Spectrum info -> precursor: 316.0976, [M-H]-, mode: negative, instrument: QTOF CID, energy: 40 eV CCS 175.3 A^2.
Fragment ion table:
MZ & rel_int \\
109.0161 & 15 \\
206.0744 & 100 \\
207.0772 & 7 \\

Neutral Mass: 317.1043
Formula: C15H16ClN5O
Precursor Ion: C15H15ClN5O-
Smiles: O=C(Cn1cnnn1)N1CC2(CCCC2)c2cccc(Cl)c21
